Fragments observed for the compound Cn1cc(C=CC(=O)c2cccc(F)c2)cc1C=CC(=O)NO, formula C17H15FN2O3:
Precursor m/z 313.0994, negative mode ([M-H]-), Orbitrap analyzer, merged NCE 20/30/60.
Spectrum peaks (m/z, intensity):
mz         INTENSITY  ion
313.0984   1.00       C17H14FN2O3-
242.0979   0.47       C15H13FNO-
57.9930    0.25       CNO2-
254.0853   0.22       C15H11FN2O-
227.0745   0.20
146.0608   0.19
253.0775   0.18       C15H10FN2O-
269.1087   0.12       C16H14FN2O-
95.0299    0.11       C6H4F-
41.9981    0.04       CNO-
241.0774   0.04
137.0405   0.03
